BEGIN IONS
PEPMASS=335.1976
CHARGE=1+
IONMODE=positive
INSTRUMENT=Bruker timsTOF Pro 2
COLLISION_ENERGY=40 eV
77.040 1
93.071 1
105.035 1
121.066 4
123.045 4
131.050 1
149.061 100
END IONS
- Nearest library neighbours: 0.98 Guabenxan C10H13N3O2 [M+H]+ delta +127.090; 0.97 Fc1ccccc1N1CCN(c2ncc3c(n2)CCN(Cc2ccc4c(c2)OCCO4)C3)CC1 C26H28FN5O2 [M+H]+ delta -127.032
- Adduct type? [M+H]+
- Which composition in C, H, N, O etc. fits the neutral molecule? C18H26N2O4
- Which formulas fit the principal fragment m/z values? 149.061 C9H9O2+, 123.045 C7H7O2+, 121.066 C8H9O+
- Key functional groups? amide; alcohol; tertiary amine; benzene ring; piperidine
- Write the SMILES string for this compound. O1CCOc2ccc(CN3CCCC(O)(CC(=O)N(C)C)C3)cc21
